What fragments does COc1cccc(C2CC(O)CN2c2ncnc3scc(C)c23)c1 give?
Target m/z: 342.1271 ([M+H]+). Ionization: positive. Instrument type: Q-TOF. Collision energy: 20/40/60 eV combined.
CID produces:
342.1285: 100, 208.0544: 37, 191.0278: 23, 150.0249: 22, 144.0574: 17, 166.0438: 15, 179.0515: 14, 149.0171: 10, 159.0805: 8, 136.0220: 8, 324.1173: 7, 116.0622: 5, 178.0439: 4, 115.0546: 4, 181.0436: 4, 127.0547: 3, 163.0328: 3, 307.0907: 2.
CCS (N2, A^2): 180.0
